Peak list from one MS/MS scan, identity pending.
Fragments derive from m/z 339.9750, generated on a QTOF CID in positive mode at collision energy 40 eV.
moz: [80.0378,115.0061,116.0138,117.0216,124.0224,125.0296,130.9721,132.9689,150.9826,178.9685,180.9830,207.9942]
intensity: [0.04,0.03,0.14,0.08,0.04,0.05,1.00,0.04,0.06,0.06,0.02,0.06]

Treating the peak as [M+H]+ leaves a neutral of 339.9750 - 1.0073 = 338.9677 Da.
Even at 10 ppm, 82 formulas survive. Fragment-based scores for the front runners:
C12H4F2N3O3PS -0.5 ppm, 100%
C8H5Cl2F2N7S +1.5 ppm, 100%
C10H11Cl2N3O2S2 +2.2 ppm, 100%
Equal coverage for C10H11Cl2N3O2S2 and C8H5Cl2F2N7S in the MS/MS; the formula we report is C10H11Cl2N3O2S2 (+2.2 ppm, RDBE 6).
Sub-formulas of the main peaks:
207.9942 C5H7ClN3O2S+, loss of C5H5ClS
178.9685 C4H4ClN2O2S+, loss of C6H8ClNS
130.9721 C5H4ClS+, loss of C5H8ClN3O2S
125.0296 C6H7NS+, loss of C4H5Cl2N2O2S
117.0216 C4H6ClN2+, loss of C6H6ClNO2S2
Matched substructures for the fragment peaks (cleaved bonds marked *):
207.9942 *N(C)S(=O)(=O)c1c(Cl)cnn1C
178.9685 *S(=O)(=O)c1c(Cl)cnn1C
130.9721 *Cc1ccc(Cl)s1
125.0296 *c1ccc(CN(*)C)s1
Correct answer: CN(Cc1ccc(Cl)s1)S(=O)(=O)c1c(Cl)cnn1C with formula C10H11Cl2N3O2S2
